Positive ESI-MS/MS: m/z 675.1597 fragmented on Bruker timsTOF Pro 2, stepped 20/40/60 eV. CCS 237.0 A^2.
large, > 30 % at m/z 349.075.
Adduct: [2M+Na]+
Formula: C13H15FN4O3S
Precursor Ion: C26H30F2N8NaO6S2+
